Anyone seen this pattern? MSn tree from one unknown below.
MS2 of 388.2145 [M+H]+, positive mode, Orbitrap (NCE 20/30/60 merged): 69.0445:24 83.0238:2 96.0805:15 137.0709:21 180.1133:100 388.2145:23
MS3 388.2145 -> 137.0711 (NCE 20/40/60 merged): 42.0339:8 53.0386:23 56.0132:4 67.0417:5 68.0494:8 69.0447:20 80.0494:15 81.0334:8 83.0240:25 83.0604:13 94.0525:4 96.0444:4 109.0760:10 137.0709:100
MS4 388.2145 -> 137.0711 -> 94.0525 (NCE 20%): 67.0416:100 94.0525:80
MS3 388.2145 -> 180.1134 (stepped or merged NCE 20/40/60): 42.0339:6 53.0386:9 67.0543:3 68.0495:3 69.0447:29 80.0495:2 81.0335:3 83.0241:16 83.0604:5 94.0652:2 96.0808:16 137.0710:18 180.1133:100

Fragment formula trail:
C20H27FN5O2+ -(C13H18FN3O)-> C7H9N2O+ -(C2H3O)-> C5H6N2+
C20H27FN5O2+ -(C11H13FN2O)-> C9H14N3O+
{"formula": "C20H26FN5O2", "smiles": "Cc1noc(C2CCN(CC(=O)N3CCN(c4ccccc4F)CC3)CC2)n1"}
